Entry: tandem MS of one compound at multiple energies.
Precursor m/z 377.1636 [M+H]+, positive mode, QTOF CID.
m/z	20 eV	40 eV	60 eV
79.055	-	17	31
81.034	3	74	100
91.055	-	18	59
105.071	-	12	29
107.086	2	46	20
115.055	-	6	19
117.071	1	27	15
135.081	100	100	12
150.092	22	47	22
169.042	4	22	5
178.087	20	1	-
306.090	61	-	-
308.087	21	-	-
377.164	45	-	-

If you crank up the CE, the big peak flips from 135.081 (C9H11O+) to 81.034 (C5H5O+).
{"fragments": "306.090 C16H17ClNO3+; 178.087 C10H12NO2+; 169.042 C9H10ClO+; 150.092 C9H12NO+; 135.081 C9H11O+; 117.071 C9H9+; 115.055 C9H7+; 107.086 C8H11+", "formula": "C20H25ClN2O3", "smiles": "CC(C)(Oc1ccc(Cl)cc1)C(=O)NCC(c1ccco1)N1CCCC1"}
